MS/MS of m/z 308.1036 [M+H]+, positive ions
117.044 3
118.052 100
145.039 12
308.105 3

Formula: C17H13N3O3
Fragments: 145.039 C8H5N2O+, 118.052 C7H6N2+
Groups: ester; lactam; benzene ring; pyridine; imidazole
Smiles: O=C1CCc2ccc(OC(=O)c3ccn4ccnc4c3)cc2N1
Instrument: Bruker timsTOF Pro 2
Collision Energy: 40 eV
Ccs: 182.2
